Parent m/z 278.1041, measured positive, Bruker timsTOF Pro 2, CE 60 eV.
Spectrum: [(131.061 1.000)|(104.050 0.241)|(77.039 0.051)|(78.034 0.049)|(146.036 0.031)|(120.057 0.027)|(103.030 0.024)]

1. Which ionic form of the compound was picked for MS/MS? [M+H]+
2. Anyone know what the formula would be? C15H11N5O
3. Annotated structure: N#Cc1cncc(NC(=O)Cc2c[nH]c3ncccc23)c1
4. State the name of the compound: N-(5-cyanopyridin-3-yl)-2-{1H-pyrrolo[2,3-b]pyridin-3-yl}acetamide
